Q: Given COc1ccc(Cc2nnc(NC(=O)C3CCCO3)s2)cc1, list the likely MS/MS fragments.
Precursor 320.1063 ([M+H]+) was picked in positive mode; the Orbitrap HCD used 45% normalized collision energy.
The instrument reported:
41.0384 = 2%
43.0541 = 3%
58.9947 = 4%
71.0487 = 80%
75.0007 = 6%
114.0116 = 99%
121.0643 = 36%
184.0538 = 4%
222.0697 = 100%
248.0491 = 3%
320.1068 = 4%
